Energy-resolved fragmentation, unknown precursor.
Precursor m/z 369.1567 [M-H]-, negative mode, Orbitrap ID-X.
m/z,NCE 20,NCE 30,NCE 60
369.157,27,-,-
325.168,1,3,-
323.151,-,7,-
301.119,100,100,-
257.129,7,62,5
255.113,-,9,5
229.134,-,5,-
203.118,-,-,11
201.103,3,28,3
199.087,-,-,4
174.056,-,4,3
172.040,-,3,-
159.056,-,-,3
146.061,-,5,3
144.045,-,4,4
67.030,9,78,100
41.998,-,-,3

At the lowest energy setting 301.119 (C16H17N2O4-) is the base peak; at the highest, 67.030 (C3H3N2-) is.
1. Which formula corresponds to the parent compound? C19H22N4O4
2. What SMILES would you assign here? O=C(CCn1ccnc1)Nc1cccc(C(=O)N2CCCCC2C(=O)O)c1
